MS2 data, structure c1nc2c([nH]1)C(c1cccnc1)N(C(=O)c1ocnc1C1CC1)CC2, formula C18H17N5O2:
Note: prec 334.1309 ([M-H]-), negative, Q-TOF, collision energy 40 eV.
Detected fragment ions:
mz,intensity,formula
108.044,82,C6H6NO-
143.061,233,C9H7N2-
151.053,23,C7H7N2O2-
155.049,30,
168.057,999,C10H6N3-
170.072,719,C10H8N3-
225.077,90,C12H9N4O-
Ion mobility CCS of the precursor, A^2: 177.5
